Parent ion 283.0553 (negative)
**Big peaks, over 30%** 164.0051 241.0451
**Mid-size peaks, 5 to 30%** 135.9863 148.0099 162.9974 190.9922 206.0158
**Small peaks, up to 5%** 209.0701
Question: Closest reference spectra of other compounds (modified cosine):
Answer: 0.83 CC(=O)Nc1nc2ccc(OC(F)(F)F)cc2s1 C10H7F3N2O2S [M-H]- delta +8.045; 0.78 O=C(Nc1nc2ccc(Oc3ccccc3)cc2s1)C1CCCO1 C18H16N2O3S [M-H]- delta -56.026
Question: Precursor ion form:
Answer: [M-H]-
Question: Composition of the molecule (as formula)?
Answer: C15H12N2O2S
Question: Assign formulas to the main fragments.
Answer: 241.0451 C13H9N2OS-; 190.9922 C8H3N2O2S-; 164.0051 C7H4N2OS-
Question: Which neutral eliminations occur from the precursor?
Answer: C2H2O (ketene) to 241.0451
Question: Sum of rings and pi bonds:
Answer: 11
Question: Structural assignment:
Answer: CC(=O)Nc1nc2ccc(Oc3ccccc3)cc2s1
Question: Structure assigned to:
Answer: N-(6-phenoxy-1,3-benzothiazol-2-yl)acetamide
Question: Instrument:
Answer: Bruker timsTOF Pro 2
Question: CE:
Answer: 40 eV
Question: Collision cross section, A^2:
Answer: 168.7
